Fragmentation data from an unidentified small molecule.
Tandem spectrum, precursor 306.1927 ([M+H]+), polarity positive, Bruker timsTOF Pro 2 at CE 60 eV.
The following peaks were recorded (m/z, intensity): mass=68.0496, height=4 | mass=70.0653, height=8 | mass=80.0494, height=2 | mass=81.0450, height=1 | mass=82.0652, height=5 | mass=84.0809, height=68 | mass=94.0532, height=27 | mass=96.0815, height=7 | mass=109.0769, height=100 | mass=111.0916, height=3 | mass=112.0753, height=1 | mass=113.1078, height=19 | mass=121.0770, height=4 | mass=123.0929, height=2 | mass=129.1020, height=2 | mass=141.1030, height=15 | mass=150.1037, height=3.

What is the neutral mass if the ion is [M+H]+? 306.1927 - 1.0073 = 305.1854 Da.
Of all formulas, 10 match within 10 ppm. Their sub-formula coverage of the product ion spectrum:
C15H23N5O2 +0.8 ppm, 100%
C12H24FN5O3 -2.9 ppm, 97%
C10H24ClN9 +3.6 ppm, 97%
C13H22F3N5 +8.8 ppm, 100%
Explained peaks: C15H23N5O2 ties C13H22F3N5. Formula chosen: C15H23N5O2 (+0.8 ppm, RDBE 7).
Peak-by-peak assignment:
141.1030 C7H13N2O+, loss of C8H11N3O
113.1078 C6H13N2+, loss of C9H11N3O2
109.0769 C6H9N2+, loss of C9H15N3O2
96.0815 C6H10N+, loss of C9H14N4O2
94.0532 C5H6N2+, loss of C10H18N3O2
84.0809 C5H10N+, loss of C10H14N4O2
70.0653 C4H8N+, loss of C11H16N4O2
Annotation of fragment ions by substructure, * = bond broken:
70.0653 *CCCCN*
Annotated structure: 2-{1-methyl-1H,4H,5H,6H,7H-imidazo[4,5-c]pyridin-5-yl}-N-(2-oxoazepan-3-yl)acetamide (C15H23N5O2), Cn1cnc2c1CCN(CC(=O)NC1CCCCNC1=O)C2
